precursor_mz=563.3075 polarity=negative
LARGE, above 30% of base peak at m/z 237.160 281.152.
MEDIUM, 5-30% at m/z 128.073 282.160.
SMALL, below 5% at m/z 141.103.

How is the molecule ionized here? [2M-H]-. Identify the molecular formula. C14H22N2O4. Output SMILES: O=C(O)CC1CCCN1C(=O)CN1CCCCCC1=O. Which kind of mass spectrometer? Bruker timsTOF Pro 2. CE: 20/40/60 eV combined. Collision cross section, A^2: 232.7.
